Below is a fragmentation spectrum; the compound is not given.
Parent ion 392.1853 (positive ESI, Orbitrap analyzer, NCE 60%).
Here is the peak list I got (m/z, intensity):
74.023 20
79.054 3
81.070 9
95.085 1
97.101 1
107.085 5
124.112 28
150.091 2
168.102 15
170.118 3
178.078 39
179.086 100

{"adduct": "[M+H]+", "formula": "C24H25NO4", "smiles": "c1ccc2c(c1)C(COC(=O)N1C(C(=O)O)CC3CCCCC31)c1ccccc1-2"}
